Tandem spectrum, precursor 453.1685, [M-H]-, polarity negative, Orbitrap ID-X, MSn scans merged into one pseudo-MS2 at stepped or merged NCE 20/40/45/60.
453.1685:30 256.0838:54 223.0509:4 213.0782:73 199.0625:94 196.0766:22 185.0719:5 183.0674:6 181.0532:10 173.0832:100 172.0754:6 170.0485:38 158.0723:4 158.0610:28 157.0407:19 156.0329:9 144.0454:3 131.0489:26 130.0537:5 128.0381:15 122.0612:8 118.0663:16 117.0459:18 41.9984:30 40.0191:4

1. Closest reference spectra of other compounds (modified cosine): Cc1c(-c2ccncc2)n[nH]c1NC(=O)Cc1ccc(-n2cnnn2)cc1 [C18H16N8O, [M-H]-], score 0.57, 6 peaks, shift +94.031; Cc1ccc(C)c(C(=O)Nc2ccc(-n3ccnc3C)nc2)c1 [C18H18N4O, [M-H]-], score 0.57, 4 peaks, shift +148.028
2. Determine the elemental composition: C25H22N6O3
3. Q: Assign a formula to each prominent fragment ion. 256.0838 C12H10N5O2-; 213.0782 C11H9N4O-; 199.0625 C10H7N4O-; 173.0832 C9H9N4-; 41.9984 CNO-
4. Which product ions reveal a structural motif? 41.9984 = cyanate
5. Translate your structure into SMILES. Cc1nc(-c2ccc(NC(=O)CN3C(=O)NC(C)(c4ccc5ccccc5c4)C3=O)cc2)n[nH]1
